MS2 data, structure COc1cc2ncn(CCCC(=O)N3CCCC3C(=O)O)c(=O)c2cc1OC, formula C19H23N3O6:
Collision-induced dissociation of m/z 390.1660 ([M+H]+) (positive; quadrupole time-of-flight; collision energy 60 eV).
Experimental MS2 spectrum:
<68.0496, 2>  <69.0336, 4>  <70.0653, 82>  <114.0554, 82>  <116.0710, 14>  <138.0919, 6>  <139.0992, 2>  <184.0976, 100>  <189.0665, 23>  <190.0573, 10>  <191.0447, 2>  <206.0690, 2>  <207.0766, 10>  <219.0770, 9>  <247.1076, 7>
